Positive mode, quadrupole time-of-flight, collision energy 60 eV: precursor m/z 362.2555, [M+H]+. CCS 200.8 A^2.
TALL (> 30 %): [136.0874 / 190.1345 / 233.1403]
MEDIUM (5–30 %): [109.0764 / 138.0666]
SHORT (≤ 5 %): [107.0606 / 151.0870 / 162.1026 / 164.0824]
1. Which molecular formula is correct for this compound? C19H31N5O2
2. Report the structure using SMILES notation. COCC1CCN(C(=O)NC2CCN(c3cc(C)nc(C)n3)CC2)CC1
